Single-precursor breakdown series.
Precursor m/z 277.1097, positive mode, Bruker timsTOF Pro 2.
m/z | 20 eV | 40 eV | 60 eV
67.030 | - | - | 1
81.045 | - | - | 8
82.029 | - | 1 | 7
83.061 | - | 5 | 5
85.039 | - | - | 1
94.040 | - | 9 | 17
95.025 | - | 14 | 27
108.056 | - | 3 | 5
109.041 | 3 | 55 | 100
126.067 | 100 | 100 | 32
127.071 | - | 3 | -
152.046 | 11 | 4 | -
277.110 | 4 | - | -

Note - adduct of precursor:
[M+H]+
What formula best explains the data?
C13H13FN4O2
SMILES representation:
COc1nccc(NC(=O)NCc2cccc(F)c2)n1
